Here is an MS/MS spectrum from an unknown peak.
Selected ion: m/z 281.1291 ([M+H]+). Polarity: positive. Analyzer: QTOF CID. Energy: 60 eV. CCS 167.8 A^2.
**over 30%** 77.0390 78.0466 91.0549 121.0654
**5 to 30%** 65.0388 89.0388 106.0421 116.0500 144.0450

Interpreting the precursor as [M+H]+ gives M = 281.1291 - 1.0073, i.e. 280.1218 Da.
23 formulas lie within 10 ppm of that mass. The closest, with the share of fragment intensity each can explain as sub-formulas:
C14H17FN2O3 -1.8 ppm, 100%
C17H16N2O2 +2.3 ppm, 100%
C10H13FN8O +7.8 ppm, 100%
Result: C17H16N2O2 (+2.3 ppm, RDBE 11). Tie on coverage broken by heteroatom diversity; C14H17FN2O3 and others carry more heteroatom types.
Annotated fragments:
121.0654 C8H9O+, loss of C9H8N2O
116.0500 C8H6N+, loss of C9H11NO2
91.0549 C7H7+, loss of C10H10N2O2; benzyl/tropylium
78.0466 C6H6+, loss of C11H11N2O2
77.0390 C6H5+, loss of C11H12N2O2; phenyl
The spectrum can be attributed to N-[(3-methoxyphenyl)methyl]-1H-indole-3-carboxamide, C17H16N2O2, COc1cccc(CNC(=O)c2c[nH]c3ccccc23)c1.
